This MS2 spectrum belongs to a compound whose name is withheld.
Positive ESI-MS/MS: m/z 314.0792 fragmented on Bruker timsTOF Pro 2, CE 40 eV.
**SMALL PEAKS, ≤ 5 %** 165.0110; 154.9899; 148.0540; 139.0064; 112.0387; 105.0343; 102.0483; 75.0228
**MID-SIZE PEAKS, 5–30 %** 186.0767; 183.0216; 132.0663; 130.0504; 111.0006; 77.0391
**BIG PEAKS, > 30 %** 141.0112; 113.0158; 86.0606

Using [M+H]+, the arithmetic 314.0792 - 1.0073 gives 313.0719 Da for M.
Mass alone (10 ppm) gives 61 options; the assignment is C14H16ClNO5, error +0.7 ppm, RDBE 7.
The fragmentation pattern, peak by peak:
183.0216 C9H8ClO2+, loss of C5H9NO3
141.0112 C7H6ClO+, loss of C7H11NO4
132.0663 C5H10NO3+, loss of C9H7ClO2
130.0504 C5H8NO3+, loss of C9H9ClO2
113.0158 C6H6Cl+, loss of C8H11NO5
111.0006 C6H4Cl+, loss of C8H13NO5
86.0606 C4H8NO+, loss of C10H9ClO4
Confirmed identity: 4-[3-(2-chlorophenoxy)propanoyl]morpholine-3-carboxylic acid, C14H16ClNO5, O=C(O)C1COCCN1C(=O)CCOc1ccccc1Cl
